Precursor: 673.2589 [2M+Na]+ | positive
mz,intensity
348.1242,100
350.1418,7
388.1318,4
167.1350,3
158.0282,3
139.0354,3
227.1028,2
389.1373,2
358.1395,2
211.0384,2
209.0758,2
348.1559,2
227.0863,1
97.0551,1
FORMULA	C16H23NO4S
GROUPS	alcohol, sulfonamide, benzene ring, piperidine, pyrrolidine
SMILES	Cc1cc(S(=O)(=O)N2CC3C(CO)C3C2)ccc1OC(C)C
NAME	[(1R,5S,6R)-3-[3-methyl-4-(propan-2-yloxy)benzenesulfonyl]-3-azabicyclo[3.1.0]hexan-6-yl]methanol
INSTRUMENT	Bruker timsTOF Pro 2
COLLISION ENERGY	60 eV
CCS	270.4
